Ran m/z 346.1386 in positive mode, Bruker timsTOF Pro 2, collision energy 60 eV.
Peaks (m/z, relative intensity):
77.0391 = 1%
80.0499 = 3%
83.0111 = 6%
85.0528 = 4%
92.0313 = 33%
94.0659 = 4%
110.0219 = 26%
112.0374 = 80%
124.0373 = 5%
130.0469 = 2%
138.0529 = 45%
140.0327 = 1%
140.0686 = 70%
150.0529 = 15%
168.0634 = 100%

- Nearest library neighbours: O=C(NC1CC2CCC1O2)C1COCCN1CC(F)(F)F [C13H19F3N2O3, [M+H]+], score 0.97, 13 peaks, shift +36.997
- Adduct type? [M+H]+
- Elemental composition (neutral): C15H18F3N3O3
- Which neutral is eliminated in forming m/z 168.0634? C9H10N2O2
- Sum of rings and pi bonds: 7
- Structure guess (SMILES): O=C(CNC(=O)C1COCCN1CC(F)(F)F)Nc1ccccc1
- What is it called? N-phenyl-2-{[4-(2,2,2-trifluoroethyl)morpholin-3-yl]formamido}acetamide
